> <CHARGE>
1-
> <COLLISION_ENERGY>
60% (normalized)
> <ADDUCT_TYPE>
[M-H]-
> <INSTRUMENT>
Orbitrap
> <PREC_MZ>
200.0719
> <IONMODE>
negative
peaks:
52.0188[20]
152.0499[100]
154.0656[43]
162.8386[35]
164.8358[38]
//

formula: C12H11NO2
groups: carboxylic acid; nitrile; benzene ring
smiles: OC(=O)C1(C#N)CCc2ccccc2C1
name: 2-cyano-1,2,3,4-tetrahydronaphthalene-2-carboxylic acid
